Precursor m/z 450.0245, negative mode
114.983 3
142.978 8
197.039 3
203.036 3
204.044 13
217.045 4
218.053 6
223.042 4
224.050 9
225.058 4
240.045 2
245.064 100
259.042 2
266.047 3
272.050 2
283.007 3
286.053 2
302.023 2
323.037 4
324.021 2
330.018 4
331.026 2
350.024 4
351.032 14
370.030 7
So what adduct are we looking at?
[M-H]-
MONOISOTOPIC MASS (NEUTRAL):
451.0317
MolecularFormula:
C18H12ClF2N5O3S
Exercise: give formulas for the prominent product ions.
245.064 C12H7F2N4-, 225.058 C12H6FN4-, 223.042 C12H4FN4-, 203.036 C12H3N4-
Chemical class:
Pyridines and derivatives / Pyridinesulfonamides
Compound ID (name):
GCN2iB
Write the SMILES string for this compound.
COc1ncc(Cl)cc1S(=O)(=O)Nc1ccc(F)c(C#Cc2cnc(N)nc2)c1F
Instrument:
Orbitrap ID-X
Which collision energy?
NCE 60%
